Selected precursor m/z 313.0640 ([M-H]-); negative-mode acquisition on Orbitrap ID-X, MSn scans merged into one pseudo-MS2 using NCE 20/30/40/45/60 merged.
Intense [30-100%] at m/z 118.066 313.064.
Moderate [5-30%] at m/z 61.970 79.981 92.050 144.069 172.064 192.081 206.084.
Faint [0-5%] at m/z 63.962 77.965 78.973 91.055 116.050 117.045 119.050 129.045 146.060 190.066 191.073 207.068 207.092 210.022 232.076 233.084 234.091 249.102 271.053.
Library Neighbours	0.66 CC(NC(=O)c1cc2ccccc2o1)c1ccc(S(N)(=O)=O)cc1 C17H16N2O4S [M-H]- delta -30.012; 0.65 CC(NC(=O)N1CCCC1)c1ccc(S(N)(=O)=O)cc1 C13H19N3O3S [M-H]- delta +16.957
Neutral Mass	314.0725
Formula	C16H14N2O3S
Class	Benzenoids > Benzene and substituted derivatives > Benzenesulfonamides
Name	Valdecoxib
Smiles	Cc1onc(-c2ccccc2)c1-c1ccc(S(N)(=O)=O)cc1
